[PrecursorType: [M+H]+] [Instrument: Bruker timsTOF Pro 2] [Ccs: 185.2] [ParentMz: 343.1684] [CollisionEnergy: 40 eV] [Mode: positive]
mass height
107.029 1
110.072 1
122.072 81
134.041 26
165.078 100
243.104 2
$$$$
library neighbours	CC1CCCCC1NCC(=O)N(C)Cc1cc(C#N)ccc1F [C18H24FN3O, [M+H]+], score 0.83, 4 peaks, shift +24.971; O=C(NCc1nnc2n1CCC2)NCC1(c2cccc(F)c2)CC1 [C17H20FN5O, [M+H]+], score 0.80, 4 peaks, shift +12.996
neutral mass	342.1604
formula	C17H19FN6O
fragments	165.078 C7H9N4O+; 134.041 C8H5FN+
smiles	CCN(Cc1ccc(C#N)cc1F)C(=O)NCc1nnc2n1CCC2
name	1-[(4-cyano-2-fluorophenyl)methyl]-1-ethyl-3-({5H,6H,7H-pyrrolo[2,1-c][1,2,4]triazol-3-yl}methyl)urea
